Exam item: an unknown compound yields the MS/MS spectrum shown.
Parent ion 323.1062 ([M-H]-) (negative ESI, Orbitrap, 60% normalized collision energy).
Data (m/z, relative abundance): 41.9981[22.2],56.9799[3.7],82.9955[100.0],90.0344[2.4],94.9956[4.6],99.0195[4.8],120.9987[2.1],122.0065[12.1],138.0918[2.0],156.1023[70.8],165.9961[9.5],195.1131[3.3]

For [M-H]- the neutral molecule weighs 323.1062 + 1.0073 = 324.1135.
5 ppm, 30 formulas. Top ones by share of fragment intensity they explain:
C10H21ClN6O2S -0.1 ppm, 96%
C9H21N6O3PS +0.4 ppm, 100%
C13H22F2N2OS2 -2.1 ppm, 63%
C15H20N2O4S -2.8 ppm, 100%
C13H19F3N2O2S +4.8 ppm, 100%
Coverage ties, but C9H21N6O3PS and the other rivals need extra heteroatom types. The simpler C15H20N2O4S is right (-2.8 ppm; RDBE 7).
Subformula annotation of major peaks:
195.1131 C10H15N2O2-, loss of C5H4O2S
165.9961 C7H4NO2S-, loss of C8H15NO2
156.1023 C8H14NO2-, loss of C7H5NO2S
122.0065 C6H4NS-, loss of C9H15NO4
99.0195 C3H3N2O2-, loss of C12H16O2S
94.9956 C5H3S-, loss of C10H16N2O4
82.9955 C4H3S-, loss of C11H16N2O4
41.9981 CNO-, loss of C14H19NO3S; cyanate
Substructures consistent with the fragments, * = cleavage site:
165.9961 *C(=O)CNC(=O)c1cccs1
156.1023 *N1CCCC(CCC(=O)O)C1
82.9955 *c1cccs1
Hence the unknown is O=C(O)CCC1CCCN(C(=O)CNC(=O)c2cccs2)C1, corresponding to C15H20N2O4S.
